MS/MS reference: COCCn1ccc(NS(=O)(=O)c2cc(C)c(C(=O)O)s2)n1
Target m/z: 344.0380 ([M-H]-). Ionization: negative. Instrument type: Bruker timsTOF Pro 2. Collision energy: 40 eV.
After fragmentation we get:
70.9954 [169] 81.0336 [154] 93.0449 [131] [C5H5N2-] 97.0101 [348] [C5H5S-] 108.0571 [274] [C5H6N3-] 140.0826 [507] [C6H10N3O-] 160.9732 [1000] [C5H5O2S2-] 175.9848 [717] [C5H6NO2S2-] 176.0297 [183] 221.0625 [115] 253.9470 [185] [C8H2N2O4S2-] 268.0221 [225] [C10H10N3O2S2-]
CCS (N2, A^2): 250.9
